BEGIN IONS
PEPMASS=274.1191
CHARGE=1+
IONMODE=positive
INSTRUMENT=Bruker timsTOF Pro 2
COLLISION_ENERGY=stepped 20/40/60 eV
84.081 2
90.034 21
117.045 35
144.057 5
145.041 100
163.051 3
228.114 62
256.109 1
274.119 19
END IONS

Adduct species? [M+H]+. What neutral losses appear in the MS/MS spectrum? CH2O2 (formic acid (or H2O + CO)) to 228.114. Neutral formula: C14H15N3O3. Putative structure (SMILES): O=C(NC1(C(=O)O)CCCC1)c1cn2ccccc2n1. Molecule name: 1-{imidazo[1,2-a]pyridine-2-amido}cyclopentane-1-carboxylic acid.
